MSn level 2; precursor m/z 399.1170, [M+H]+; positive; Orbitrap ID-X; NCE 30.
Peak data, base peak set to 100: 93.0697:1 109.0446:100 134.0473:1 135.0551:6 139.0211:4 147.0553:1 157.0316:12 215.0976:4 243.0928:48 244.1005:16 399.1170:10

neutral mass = 398.1100
fragments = 243.0928 C14H12FN2O+, 157.0316 C7H9O2S+, 109.0446 C7H6F+
diagnostic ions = 109.0446 = fluorobenzyl
formula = C21H19FN2O3S
rdbe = 13
groups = sulfonamide, benzene ring, aryl fluoride
name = N'-{4-[(2-fluorobenzyl)oxy]benzylidene}-4-methylbenzenesulfonohydrazide
smiles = Cc1ccc(S(=O)(=O)NN=Cc2ccc(OCc3ccccc3F)cc2)cc1
